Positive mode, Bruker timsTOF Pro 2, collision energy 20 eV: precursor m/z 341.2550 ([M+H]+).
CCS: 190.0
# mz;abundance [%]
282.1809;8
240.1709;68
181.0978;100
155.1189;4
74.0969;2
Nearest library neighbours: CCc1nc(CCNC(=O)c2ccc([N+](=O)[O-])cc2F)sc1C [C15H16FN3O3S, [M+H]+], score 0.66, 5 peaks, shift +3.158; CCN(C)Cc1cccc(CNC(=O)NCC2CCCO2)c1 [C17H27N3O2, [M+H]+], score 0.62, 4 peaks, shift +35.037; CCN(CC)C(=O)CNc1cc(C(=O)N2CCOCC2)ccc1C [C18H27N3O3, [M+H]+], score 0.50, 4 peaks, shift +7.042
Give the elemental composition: C17H32N4O3
SMILES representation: CCCNC(=O)NC(=O)CNC1(C(=O)N(CC)CC)CCCCC1
Name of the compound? N,N-diethyl-1-({2-oxo-2-[(propylcarbamoyl)amino]ethyl}amino)cyclohexane-1-carboxamide
